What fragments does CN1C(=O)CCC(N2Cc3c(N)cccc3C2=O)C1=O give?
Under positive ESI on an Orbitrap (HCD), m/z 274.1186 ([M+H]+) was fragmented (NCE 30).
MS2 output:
Big peaks [>30%]: 98.0599, 149.0709
Mid-size peaks [5-30%]: 187.0867
